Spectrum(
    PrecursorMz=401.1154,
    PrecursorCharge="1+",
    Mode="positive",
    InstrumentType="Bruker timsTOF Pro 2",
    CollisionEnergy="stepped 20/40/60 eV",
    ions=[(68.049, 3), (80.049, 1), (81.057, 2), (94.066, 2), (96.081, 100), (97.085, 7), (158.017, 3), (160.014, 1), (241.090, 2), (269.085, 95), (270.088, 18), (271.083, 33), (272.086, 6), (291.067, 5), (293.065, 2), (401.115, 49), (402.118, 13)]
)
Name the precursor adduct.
[M+Na]+
Exact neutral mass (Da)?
378.1259
Product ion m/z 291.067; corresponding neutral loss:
C5H6N2O
Based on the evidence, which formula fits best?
C18H20ClFN4O2
What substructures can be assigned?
amide, tertiary amine, benzene ring, piperidine, aryl fluoride, aryl chloride
Resolved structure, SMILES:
o1nc(C2CCCCN2CC(=O)Nc2cc(Cl)ccc2F)nc1C1CC1
